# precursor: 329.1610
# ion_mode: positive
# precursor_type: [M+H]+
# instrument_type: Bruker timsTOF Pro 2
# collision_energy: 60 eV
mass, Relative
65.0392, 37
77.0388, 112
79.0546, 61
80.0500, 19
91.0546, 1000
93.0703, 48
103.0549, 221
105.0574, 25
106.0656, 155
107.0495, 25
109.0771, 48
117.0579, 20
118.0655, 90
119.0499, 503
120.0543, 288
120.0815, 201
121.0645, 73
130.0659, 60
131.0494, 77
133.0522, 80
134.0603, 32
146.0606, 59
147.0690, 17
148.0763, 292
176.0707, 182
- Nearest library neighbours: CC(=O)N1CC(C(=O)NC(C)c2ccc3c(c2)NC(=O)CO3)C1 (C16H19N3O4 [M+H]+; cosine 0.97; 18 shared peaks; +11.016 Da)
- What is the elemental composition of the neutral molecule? C17H20N4O3
- MS2 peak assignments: 148.0763 C9H10NO+, 120.0815 C8H10N+, 119.0499 C8H7O+, 103.0549 C8H7+, 91.0546 C7H7+
- Diagnostic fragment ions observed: 91.0546 = benzyl/tropylium, 77.0388 = phenyl
- Rings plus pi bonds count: 10
- Proposed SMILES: Cc1cc(C)n(CC(=O)NC(C)c2ccc3c(c2)NC(=O)CO3)n1
